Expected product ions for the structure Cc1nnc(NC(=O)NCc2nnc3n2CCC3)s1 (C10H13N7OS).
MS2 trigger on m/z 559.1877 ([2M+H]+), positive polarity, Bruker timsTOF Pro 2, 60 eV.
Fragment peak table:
large [30-100%] | 165.077
medium [5-30%] | 122.071 139.099
small [0-5%] | 110.071 122.074
